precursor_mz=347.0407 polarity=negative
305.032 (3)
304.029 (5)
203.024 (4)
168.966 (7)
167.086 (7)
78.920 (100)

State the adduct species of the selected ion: [M-H]-
What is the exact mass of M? 348.0473
Write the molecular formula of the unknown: C16H17BrN2O2
What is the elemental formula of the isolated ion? C16H16BrN2O2-
Translate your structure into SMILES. c1(Br)ccccc1CC(C)NC(=O)c1conc1C1CC1
Exam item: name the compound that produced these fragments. N-[1-(2-bromophenyl)propan-2-yl]-3-cyclopropyl-1,2-oxazole-4-carboxamide
Instrument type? Bruker timsTOF Pro 2
CE: 40 eV
CCS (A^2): 172.9
